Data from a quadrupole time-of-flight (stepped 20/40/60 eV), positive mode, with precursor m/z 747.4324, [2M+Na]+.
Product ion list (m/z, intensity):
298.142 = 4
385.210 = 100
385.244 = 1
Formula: C20H30N2O4
Smiles: CC1(C)Cc2cccc(OCC(=O)NCC(C)(C)N3CCOCC3)c2O1
Name: 2-[(2,2-dimethyl-2,3-dihydro-1-benzofuran-7-yl)oxy]-N-[2-methyl-2-(morpholin-4-yl)propyl]acetamide
